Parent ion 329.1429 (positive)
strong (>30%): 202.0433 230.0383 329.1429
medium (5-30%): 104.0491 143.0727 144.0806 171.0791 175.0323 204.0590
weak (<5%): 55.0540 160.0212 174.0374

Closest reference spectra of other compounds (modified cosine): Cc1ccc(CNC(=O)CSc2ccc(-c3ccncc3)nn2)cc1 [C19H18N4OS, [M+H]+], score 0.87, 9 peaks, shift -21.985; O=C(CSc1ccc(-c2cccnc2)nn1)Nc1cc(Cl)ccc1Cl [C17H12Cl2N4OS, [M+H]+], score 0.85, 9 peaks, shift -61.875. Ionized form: [M+H]+. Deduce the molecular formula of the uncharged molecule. C17H20N4OS. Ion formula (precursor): C17H21N4OS+. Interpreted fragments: 230.0383 C11H8N3OS+, 204.0590 C10H10N3S+, 202.0433 C10H8N3S+, 55.0540 C4H7+. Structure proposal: C1CCCCC1NC(=O)CSc1ccc(-c2ccncc2)nn1. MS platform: Orbitrap ID-X. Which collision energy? merged NCE 20/45/60.
